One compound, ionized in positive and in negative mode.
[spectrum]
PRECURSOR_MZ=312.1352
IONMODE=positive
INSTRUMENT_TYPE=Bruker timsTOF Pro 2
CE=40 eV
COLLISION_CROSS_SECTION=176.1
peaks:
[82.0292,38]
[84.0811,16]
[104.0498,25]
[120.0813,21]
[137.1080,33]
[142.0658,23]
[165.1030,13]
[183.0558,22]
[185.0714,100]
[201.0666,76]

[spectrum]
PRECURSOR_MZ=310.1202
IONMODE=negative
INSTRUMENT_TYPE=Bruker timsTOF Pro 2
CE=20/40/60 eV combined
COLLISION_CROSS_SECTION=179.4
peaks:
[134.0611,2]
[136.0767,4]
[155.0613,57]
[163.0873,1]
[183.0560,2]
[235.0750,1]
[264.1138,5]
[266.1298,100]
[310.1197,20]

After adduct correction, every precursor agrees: 311.1279 from 312.1352 as [M+H]+; 311.1275 from 310.1202 as [M-H]-.
- What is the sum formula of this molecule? C17H17N3O3
- What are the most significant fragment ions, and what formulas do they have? from the [M-H]- precursor, 266.1298 C16H16N3O-, 264.1138 C16H14N3O-, 155.0613 C10H7N2-
- Give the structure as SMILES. O=C(O)C1CCCCN1C(=O)c1cnc(-c2ccccc2)nc1
